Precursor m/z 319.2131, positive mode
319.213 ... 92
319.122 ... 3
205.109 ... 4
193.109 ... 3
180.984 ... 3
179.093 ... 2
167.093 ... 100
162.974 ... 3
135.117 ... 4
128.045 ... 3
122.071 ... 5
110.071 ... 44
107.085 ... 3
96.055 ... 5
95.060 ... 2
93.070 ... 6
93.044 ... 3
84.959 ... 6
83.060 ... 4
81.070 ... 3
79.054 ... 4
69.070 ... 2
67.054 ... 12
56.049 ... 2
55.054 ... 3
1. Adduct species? [M+H]+
2. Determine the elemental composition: C17H26N4O2
3. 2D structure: C1CCCC(CCC(=O)Nc2cc3n(n2)CCN(C)C3=O)CC1
4. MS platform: Orbitrap ID-X
5. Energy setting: stepped or merged NCE 20/45/60
